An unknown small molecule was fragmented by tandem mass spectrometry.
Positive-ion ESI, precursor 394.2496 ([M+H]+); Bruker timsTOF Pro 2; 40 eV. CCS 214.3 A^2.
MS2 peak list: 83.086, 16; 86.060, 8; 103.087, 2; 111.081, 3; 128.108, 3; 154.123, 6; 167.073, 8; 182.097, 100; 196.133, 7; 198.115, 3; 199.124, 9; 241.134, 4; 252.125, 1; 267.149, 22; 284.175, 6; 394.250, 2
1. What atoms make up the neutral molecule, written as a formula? C24H31N3O2
2. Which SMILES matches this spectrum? c1(-c2ccncc2)ccc(C(C)NC(=O)CC(C)NC(=O)C2CCCCC2)cc1
3. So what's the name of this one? 3-(cyclohexylformamido)-N-{1-[4-(pyridin-4-yl)phenyl]ethyl}butanamide
